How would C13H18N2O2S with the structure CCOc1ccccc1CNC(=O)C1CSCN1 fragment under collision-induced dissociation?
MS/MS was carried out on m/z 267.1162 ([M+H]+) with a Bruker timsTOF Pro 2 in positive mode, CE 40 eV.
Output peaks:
77.0381 42 C6H5+
79.0539 52 C6H7+
88.0226 85 C3H6NS+
91.0546 999 C7H7+
107.0501 205 C7H7O+
107.0858 87 C8H11+
115.0552 73 C9H7+
135.0807 441 C9H11O+
CCS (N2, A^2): 159.5
